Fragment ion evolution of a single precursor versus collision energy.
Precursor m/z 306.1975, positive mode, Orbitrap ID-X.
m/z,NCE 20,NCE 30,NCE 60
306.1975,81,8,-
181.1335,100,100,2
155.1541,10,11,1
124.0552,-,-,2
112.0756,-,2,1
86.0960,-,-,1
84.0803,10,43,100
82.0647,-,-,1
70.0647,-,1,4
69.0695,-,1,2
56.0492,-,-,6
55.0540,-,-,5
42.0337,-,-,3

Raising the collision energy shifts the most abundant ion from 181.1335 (C10H17N2O+) to 84.0803 (C5H10N+).
Question: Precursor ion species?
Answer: [M+H]+
Question: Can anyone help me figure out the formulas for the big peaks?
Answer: 181.1335 C10H17N2O+, 155.1541 C9H19N2+, 84.0803 C5H10N+
Question: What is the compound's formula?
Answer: C17H24FN3O
Question: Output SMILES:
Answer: Cc1c(F)cccc1NC(=O)N1CCC(CN2CCCC2)C1
